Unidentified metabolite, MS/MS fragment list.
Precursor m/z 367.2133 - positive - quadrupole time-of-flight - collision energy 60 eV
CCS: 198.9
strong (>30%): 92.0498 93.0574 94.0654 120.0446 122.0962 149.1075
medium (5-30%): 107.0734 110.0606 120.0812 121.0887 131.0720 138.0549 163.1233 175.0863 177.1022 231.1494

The [M+H]+ assignment implies a neutral mass of 367.2133 - 1.0073 = 366.2060 Da.
Accurate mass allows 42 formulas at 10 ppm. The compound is C21H26N4O2 (+1.2 ppm, 11 rings plus double bonds).
Working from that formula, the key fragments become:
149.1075 C9H13N2+, loss of C12H14N2O2
122.0962 C8H12N+, loss of C13H15N3O2
121.0887 C8H11N+, loss of C13H16N3O2
120.0812 C8H10N+, loss of C13H17N3O2
120.0446 C7H6NO+, loss of C14H21N3O
107.0734 C7H9N+, loss of C14H18N3O2
94.0654 C6H8N+, loss of C15H19N3O2
93.0574 C6H7N+, loss of C15H20N3O2
92.0498 C6H6N+, loss of C15H21N3O2
Final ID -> Cc1cc(C(=O)N2CC(C)(C)N(C(=O)c3ccnc(C)c3)CC2C)ccn1 | C21H26N4O2
